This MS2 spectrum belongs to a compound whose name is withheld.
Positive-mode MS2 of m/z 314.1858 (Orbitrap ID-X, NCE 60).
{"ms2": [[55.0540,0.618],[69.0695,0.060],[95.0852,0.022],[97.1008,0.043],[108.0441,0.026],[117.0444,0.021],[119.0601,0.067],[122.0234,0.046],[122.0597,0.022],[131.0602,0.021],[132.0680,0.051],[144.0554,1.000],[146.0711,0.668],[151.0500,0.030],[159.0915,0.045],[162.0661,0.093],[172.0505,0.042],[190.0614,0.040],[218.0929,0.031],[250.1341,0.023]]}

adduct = [M+H]+
formula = C18H23N3O2
smiles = CCOC(=O)c1nc2ccccc2nc1NC1CCC(C)CC1
